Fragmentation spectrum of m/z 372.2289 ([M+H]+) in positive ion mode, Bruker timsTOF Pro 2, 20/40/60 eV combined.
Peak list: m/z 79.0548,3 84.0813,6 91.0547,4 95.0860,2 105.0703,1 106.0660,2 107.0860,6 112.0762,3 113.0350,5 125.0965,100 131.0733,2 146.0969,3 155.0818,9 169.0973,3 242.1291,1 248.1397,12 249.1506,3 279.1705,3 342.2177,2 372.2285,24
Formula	C21H29N3O3
Precursor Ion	C21H30N3O3+
Diagnostic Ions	84.0813 = tetrahydropyridinium (piperidine type)
Groups	lactam; urea; benzene ring
Smiles	C=C(C)C1OCCC1CNC(=O)N(C)C1CCCN(c2ccccc2)C1=O
